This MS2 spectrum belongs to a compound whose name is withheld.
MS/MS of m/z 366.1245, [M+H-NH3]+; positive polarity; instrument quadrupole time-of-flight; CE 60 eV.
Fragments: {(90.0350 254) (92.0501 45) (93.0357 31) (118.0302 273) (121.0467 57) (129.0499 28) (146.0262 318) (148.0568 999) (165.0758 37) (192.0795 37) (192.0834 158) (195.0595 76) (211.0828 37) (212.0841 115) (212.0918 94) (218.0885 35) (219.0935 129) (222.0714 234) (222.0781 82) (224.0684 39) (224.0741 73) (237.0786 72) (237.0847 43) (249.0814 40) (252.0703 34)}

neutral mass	382.1441
precursor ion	C20H17FN3O3+
fragments	237.0847 C15H10FN2+; 148.0568 C9H7FN+
formula	C20H19FN4O3
rdbe	13
groups	amide, benzene ring, indole, aryl fluoride
smiles	c1cc(NC(=O)Cc2c[nH]c3ccc(F)cc23)cc(C(=O)NCCC(N)=O)c1
name	3-({3-[2-(5-fluoro-1H-indol-3-yl)acetamido]phenyl}formamido)propanamide
